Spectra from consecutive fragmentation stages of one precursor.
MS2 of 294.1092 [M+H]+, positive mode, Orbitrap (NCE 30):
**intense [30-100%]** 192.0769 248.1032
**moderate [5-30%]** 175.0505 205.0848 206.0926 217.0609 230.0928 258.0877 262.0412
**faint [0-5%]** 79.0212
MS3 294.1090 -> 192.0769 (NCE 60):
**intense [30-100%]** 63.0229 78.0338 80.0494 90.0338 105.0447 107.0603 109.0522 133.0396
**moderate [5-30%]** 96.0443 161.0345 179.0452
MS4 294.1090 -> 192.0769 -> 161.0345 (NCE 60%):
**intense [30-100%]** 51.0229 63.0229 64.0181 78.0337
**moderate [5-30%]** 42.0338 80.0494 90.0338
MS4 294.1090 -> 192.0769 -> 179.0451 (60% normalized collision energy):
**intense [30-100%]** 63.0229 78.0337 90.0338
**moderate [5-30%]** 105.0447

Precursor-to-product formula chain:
C13H16N3O5+ -(C4H6O3)-> C9H10N3O2+ -(CH5N)-> C8H5N2O2+
What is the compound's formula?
C13H15N3O5
Deduced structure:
Cc1cc(C(=O)NCC(C)(O)C(=O)O)c2c(C)noc2n1
